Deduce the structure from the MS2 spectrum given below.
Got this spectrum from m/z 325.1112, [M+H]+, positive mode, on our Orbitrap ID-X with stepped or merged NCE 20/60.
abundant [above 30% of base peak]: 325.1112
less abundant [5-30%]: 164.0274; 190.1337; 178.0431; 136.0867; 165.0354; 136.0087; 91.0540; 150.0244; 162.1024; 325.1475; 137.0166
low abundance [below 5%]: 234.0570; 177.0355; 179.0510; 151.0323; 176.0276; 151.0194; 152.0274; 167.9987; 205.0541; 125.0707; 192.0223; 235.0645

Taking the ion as [M+H]+, the neutral mass is 325.1112 - 1.0073 = 324.1039 Da.
Within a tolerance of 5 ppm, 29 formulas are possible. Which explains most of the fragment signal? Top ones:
C17H16N4OS -1.7 ppm, 99%
C11H15F3N4O4 -1.9 ppm, 80%
C12H16F4N4S +2.3 ppm, 91%
Chosen: C17H16N4OS. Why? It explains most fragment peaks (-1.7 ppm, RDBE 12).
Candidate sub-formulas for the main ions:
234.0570 C10H10N4OS+, loss of C7H7
178.0431 C8H8N3S+, loss of C9H9NO
165.0354 C7H7N3S+, loss of C10H10NO
164.0274 C7H6N3S+, loss of C10H11NO
137.0166 C6H5N2S+, loss of C11H12N2O
136.0087 C6H4N2S+, loss of C11H13N2O
91.0540 C7H7+, loss of C10H10N4OS; benzyl/tropylium
Fragment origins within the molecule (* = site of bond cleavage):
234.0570 *N1CCN(c2ncnc3ccsc23)CC1=O
137.0166 *c1ncnc2ccsc12
136.0087 *c1ncnc2ccsc12
91.0540 *Cc1ccccc1
Confirmed: O=C1CN(c2ncnc3ccsc23)CCN1Cc1ccccc1 (C17H16N4OS).
